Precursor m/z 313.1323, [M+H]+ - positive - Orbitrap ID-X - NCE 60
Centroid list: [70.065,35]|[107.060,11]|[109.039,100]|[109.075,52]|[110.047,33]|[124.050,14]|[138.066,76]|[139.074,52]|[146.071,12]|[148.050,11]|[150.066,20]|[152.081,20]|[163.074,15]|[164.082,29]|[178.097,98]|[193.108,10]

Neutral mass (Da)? 312.1256. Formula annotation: C13H20N4O3S. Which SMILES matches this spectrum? COc1ccnc(N2CCC(N(C)S(=O)(=O)C3CC3)C2)n1. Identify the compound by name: N-[1-(4-methoxypyrimidin-2-yl)pyrrolidin-3-yl]-N-methylcyclopropanesulfonamide.
